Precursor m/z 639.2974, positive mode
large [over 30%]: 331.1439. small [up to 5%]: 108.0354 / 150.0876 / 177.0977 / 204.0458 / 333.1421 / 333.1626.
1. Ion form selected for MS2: [2M+Na]+
2. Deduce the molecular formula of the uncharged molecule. C16H21FN2O3
3. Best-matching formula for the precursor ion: C32H42F2N4NaO6+
4. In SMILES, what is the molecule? O=C(COc1ccccc1F)N1CC(NC2CCOCC2)C1
5. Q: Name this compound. 2-(2-fluorophenoxy)-1-{3-[(oxan-4-yl)amino]azetidin-1-yl}ethan-1-one
6. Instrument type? Bruker timsTOF Pro 2
7. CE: 60 eV
8. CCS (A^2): 273.4
